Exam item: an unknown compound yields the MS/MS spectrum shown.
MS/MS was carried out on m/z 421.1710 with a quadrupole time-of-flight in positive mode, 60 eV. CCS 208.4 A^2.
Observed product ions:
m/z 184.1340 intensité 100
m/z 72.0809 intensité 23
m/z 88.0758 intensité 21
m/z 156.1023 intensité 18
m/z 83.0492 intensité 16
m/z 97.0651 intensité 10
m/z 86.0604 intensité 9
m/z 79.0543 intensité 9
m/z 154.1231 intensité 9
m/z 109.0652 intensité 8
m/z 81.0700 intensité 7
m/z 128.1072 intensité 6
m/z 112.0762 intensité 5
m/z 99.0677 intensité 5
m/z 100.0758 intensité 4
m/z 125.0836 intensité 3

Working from [M+H]+: M = 421.1710 - 1.0073 = 420.1637 Da.
Taking C20H25FN4O3S from the 177 candidates at 10 ppm (+1.4 ppm error, RDBE 10).
Explained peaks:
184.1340 C10H18NO2+, loss of C10H8FN3OS
156.1023 C8H14NO2+, loss of C12H12FN3OS
97.0651 C6H9O+, loss of C14H17FN4O2S
88.0758 C4H10NO+, loss of C16H16FN3O2S
86.0604 C4H8NO+, loss of C16H18FN3O2S
83.0492 C5H7O+, loss of C15H19FN4O2S
72.0809 C4H10N+, loss of C16H16FN3O3S
Annotation: O=C(NCc1ccc(F)cc1)c1nnc(CN2CCOCC3(CCOCC3)C2)s1, C20H25FN4O3S
